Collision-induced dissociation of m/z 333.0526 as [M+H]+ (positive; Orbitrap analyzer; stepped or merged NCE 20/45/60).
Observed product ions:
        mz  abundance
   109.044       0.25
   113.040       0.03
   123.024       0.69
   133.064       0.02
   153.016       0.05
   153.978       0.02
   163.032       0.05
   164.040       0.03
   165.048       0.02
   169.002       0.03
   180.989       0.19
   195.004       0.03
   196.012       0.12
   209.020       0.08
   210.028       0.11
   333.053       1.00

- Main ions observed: 180.989 C7H5N2S2+; 123.024 C7H4FO+; 109.044 C7H6F+
- Formula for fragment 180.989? C7H5N2S2+
- Neutral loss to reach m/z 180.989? C9H9FO
- Determine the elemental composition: C16H13FN2OS2
- Rings/DBs: 11
- What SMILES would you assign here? CCc1cc2c(SCC(=O)c3ccc(F)cc3)ncnc2s1
